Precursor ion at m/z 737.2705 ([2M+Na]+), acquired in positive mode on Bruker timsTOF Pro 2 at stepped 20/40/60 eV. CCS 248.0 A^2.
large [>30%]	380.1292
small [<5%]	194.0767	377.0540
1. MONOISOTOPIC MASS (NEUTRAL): 357.1401
2. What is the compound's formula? C18H17F2N5O
3. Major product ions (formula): 380.1292 C18H17F2N5NaO+
4. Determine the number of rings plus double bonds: 12
